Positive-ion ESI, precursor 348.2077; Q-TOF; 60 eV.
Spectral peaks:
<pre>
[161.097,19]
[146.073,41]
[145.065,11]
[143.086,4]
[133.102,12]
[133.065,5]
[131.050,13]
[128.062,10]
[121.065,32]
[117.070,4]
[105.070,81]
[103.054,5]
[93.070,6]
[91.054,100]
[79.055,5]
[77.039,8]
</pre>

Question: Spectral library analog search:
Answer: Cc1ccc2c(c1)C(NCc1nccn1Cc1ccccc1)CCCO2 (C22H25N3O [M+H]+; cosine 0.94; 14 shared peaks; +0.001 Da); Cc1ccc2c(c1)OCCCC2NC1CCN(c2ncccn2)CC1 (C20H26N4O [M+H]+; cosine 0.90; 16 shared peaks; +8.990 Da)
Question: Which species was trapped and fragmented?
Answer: [M+H]+
Question: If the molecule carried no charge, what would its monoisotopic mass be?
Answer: 347.1998
Question: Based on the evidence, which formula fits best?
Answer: C22H25N3O
Question: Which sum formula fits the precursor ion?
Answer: C22H26N3O+
Question: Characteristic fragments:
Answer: 91.054 = benzyl/tropylium, 77.039 = phenyl
Question: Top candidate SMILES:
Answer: Cc1ccc2c(c1)OCCCC2NCc1nccn1Cc1ccccc1
